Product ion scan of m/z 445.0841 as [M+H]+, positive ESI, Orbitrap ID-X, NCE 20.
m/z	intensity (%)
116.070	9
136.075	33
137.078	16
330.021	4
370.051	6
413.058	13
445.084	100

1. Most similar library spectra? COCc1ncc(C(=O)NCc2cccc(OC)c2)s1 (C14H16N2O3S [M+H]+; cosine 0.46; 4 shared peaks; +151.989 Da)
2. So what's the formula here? C15H21IN6O2
3. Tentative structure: COC(=O)NC(C)CNc1nccc(-c2cn(C(C)C)nc2I)n1
